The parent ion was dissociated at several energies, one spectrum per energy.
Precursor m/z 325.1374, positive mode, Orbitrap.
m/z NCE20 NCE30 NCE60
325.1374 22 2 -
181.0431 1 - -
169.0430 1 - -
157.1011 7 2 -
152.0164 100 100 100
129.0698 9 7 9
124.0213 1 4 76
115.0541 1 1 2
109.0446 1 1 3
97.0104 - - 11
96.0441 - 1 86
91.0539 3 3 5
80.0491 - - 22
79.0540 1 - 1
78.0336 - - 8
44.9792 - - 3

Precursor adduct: [M+H]+
Assign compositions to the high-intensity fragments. 152.0164 C7H6NOS+; 124.0213 C6H6NS+; 96.0441 C5H6NO+; 80.0491 C5H6N+
Best-fit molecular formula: C19H20N2OS
Assigned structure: CSc1ncccc1C(=O)N1CC2(CC(c3ccccc3)C2)C1
